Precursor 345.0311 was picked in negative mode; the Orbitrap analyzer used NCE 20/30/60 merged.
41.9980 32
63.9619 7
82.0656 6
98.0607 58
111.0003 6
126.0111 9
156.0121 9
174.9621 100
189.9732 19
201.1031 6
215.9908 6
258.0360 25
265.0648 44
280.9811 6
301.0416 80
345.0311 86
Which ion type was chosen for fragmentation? [M-H]-. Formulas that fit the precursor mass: C8H16Cl2N6O3S (+0.6 ppm), C13H8FN6O3P (+1.2 ppm), C9H13F2N2O8P (+1.8 ppm), C13H15ClN2O5S (-1.9 ppm), C9H8ClF5N6O (+4.5 ppm); 66 CHNOPSFCl formulas within 5 ppm. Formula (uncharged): C13H15ClN2O5S. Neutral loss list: CO2 (carbon dioxide) to 301.0416. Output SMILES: NC(=O)C1CCCN(S(=O)(=O)c2ccc(C(=O)O)cc2Cl)C1.
